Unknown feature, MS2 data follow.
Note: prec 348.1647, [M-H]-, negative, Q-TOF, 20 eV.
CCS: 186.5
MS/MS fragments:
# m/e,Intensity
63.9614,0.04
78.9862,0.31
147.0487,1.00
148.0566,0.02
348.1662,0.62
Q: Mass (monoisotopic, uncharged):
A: 349.1712
Q: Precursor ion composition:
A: C19H26NO3S-
Q: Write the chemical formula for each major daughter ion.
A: 147.0487 C6H11O2S-, 78.9862 CH3O2S-, 63.9614 O2S-
Q: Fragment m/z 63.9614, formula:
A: O2S-
Q: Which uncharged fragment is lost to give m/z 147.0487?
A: C13H15NO
Q: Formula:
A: C19H27NO3S
Q: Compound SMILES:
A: CS(=O)(=O)CC1(CC(=O)NCC2(Cc3ccccc3)CCC2)CC1
